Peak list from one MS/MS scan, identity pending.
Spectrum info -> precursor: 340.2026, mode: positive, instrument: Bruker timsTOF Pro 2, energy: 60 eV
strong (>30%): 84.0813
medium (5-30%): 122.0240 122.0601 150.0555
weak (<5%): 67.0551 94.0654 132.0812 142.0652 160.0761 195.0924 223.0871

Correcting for [M+H]+, the parent compound comes out at 340.2026 - 1.0073 = 339.1953 Da.
Candidate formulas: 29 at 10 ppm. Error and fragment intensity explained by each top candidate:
C17H26FN3O3 -1.5 ppm, 93%
C20H25N3O2 +1.9 ppm, 98%
C18H30NO3P -3.0 ppm, 93%
C17H29N3O2S -8.0 ppm, 93%
Highest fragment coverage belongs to C20H25N3O2, which deviates by +1.9 ppm and has RDBE 10.
Top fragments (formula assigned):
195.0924 C13H11N2+, loss of C7H15NO2
160.0761 C10H10NO+, loss of C10H16N2O
150.0555 C8H8NO2+, loss of C12H18N2
122.0601 C7H8NO+, loss of C13H18N2O
122.0240 C6H4NO2+, loss of C14H22N2
94.0654 C6H8N+, loss of C14H18N2O2
84.0813 C5H10N+, loss of C15H16N2O2
Fragment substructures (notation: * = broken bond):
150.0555 *C(=O)c1coc(C2CCC2)n1
122.0601 *c1coc(C2CCC2)n1
94.0654 *Nc1cccc(*)c1
84.0813 *CN1CCCC1
Everything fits O=C(Nc1cccc(CCN2CCCC2)c1)c1coc(C2CCC2)n1, a C20H25N3O2 molecule.
